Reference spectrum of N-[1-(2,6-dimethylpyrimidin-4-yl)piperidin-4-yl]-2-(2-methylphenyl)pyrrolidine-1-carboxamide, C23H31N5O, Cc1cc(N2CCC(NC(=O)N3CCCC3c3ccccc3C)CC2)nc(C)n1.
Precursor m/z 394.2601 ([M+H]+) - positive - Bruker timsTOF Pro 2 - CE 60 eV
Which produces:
strong (>30%): 136.0874 [C7H10N3+] 190.1343 [C11H16N3+] 233.1404 [C12H17N4O+]
weak (<5%): 91.0548 [C7H7+] 105.0704 [C8H9+] 109.0766 [C6H9N2+] 119.0500 130.0780 [C10H10+] 138.0667 [C6H8N3O+] 145.1016 [C11H13+] 164.0824
Collision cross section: 203.3
